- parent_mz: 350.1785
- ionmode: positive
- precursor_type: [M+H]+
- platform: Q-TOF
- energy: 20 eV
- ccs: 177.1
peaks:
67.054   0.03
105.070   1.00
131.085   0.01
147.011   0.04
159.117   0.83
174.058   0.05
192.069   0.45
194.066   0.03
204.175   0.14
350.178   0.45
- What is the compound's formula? C19H27NO3S
- Translate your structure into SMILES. c1(C)ccc(CC(C2CC2)N(CC)C(=O)C2CCS(=O)(=O)C2)cc1
